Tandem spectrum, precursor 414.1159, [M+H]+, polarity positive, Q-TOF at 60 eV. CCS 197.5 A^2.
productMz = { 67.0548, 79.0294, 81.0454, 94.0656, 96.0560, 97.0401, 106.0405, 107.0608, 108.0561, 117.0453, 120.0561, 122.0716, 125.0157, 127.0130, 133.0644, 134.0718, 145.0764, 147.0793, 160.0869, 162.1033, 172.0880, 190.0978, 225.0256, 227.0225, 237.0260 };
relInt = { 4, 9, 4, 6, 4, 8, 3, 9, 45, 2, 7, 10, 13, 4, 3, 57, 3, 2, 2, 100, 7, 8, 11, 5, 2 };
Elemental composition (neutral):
C20H20ClN5OS
Functional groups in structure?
amide, aniline nitrogen, benzene ring, piperidine, thiazole, aryl chloride
Proposed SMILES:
c1ccc(Cc2cnc(NC(=O)C3CCCN(c4cnccn4)C3)s2)cc1Cl
Identity:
N-{5-[(3-chlorophenyl)methyl]-1,3-thiazol-2-yl}-1-(pyrazin-2-yl)piperidine-3-carboxamide
